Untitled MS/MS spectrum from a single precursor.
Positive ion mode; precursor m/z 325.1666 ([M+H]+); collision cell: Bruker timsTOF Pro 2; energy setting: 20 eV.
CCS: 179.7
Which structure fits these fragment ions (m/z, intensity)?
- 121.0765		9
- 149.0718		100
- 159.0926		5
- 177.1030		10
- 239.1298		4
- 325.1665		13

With [M+H]+ as the ion type, we get M = 325.1666 - 1.0073 = 324.1593.
34 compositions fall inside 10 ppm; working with C18H20N4O2 (+2.2 ppm; RDBE 11).
How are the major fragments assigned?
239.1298 C14H15N4+, loss of C4H6O2
177.1030 C10H13N2O+, loss of C8H8N2O
159.0926 C10H11N2+, loss of C8H10N2O2
149.0718 C8H9N2O+, loss of C10H12N2O
121.0765 C7H9N2+, loss of C11H12N2O2
Candidate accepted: CC1CN(C(=O)C2CC2c2cnn(C)c2)c2ccccc2NC1=O, C18H20N4O2.
